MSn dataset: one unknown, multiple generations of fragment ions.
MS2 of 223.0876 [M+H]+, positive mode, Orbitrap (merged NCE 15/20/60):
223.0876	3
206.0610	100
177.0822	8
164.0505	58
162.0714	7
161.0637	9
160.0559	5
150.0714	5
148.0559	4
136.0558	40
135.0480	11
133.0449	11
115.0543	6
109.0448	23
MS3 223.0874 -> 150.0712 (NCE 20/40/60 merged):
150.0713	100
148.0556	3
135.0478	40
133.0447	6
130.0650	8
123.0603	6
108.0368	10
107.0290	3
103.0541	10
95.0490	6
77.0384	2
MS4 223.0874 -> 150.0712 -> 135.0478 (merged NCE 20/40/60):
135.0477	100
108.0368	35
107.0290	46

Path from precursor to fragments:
C11H12FN2O2+ -(C2H3NO2)-> C9H9FN+ -(CH3)-> C8H6FN+
Which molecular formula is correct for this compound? C11H11FN2O2
What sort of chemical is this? Organoheterocyclic compounds / Indoles and derivatives
What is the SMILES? c1(F)ccc2c(CC(N)C(=O)O)c[nH]c2c1
Structure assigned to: 6-Fluoro-DL-tryptophan
